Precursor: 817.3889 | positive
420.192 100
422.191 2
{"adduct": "[2M+Na]+", "formula": "C22H27N3O4", "instrument": "Bruker timsTOF Pro 2", "collision_energy": "60 eV", "ccs": "289.2"}
